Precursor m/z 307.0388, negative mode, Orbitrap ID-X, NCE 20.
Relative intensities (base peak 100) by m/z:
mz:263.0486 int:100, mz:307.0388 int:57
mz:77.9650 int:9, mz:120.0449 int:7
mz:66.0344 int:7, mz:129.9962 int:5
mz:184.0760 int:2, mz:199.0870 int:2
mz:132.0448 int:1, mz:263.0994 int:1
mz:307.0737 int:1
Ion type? [M-H]-. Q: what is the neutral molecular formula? C13H12N2O5S. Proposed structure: O=C(O)c1cc(S(=O)(=O)NC2COc3ccccc32)c[nH]1.
